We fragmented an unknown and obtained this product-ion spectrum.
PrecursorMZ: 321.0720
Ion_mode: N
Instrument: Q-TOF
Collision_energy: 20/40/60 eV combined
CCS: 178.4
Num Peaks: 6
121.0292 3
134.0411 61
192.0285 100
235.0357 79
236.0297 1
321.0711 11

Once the [M-H]- adduct is accounted for, M = 321.0720 + 1.0073 = 322.0793 Da.
formula_candidates=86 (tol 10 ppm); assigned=C15H15FN2O3S; error=+1.7 ppm; rdbe=9
Explaining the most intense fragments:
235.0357 C11H8FN2OS-, loss of C4H6O2
192.0285 C10H7FNS-, loss of C5H7NO3
Putative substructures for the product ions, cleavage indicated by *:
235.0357 *NC(=O)c1cnc(Cc2ccc(F)cc2)s1
192.0285 *c1cnc(Cc2ccc(F)cc2)s1
Solution: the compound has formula C15H15FN2O3S and SMILES COC(=O)CCNC(=O)c1cnc(Cc2ccc(F)cc2)s1.
